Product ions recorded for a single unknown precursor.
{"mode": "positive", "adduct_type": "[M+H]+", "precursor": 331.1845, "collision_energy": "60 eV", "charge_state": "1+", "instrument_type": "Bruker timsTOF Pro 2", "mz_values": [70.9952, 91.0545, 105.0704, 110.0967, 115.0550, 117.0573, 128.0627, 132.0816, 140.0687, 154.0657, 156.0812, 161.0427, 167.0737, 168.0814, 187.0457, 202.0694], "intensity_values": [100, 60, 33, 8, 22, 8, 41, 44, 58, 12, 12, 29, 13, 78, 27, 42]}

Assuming [M+H]+, what neutral mass results? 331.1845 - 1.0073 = 330.1772 Da.
Candidates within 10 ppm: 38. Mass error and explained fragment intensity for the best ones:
C19H26N2OS +1.9 ppm, 90%
C12H23FN8S +6.6 ppm, 75%
C10H25F2N6O2P +8.3 ppm, 70%
C16H22N6O2 -9.7 ppm, 66%
C9H21F3N8O2 +9.9 ppm, 61%
The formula C19H26N2OS best accounts for the observed fragments, at +1.9 ppm and RDBE 8.
Fragment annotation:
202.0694 C12H12NS+, loss of C7H15NO
187.0457 C11H9NS+, loss of C8H18NO
110.0967 C7H12N+, loss of C12H15NOS
105.0704 C8H9+, loss of C11H18N2OS
91.0545 C7H7+, loss of C12H20N2OS; benzyl/tropylium
Match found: C19H26N2OS / CC1CC(CO)CN(Cc2csc(CCc3ccccc3)n2)C1
